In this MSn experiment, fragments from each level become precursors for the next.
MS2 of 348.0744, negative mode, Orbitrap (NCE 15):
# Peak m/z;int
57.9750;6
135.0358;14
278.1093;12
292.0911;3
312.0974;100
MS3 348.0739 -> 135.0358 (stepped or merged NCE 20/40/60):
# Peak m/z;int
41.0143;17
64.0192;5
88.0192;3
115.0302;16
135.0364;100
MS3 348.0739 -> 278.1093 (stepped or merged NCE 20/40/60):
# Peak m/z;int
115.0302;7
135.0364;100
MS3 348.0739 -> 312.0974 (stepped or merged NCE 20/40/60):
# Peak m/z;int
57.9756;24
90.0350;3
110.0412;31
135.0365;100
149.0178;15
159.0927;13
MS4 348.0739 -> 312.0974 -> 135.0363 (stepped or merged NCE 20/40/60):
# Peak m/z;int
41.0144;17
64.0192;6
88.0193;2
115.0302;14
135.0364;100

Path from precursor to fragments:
C17H16ClFN3S- -(ClH)-> C17H15FN3S-
ADDUCT: [M+Cl]-
FORMULA: C17H16FN3S
SMILES: Fc1ccccc1NC(=S)NCCc1c[nH]c2ccccc12
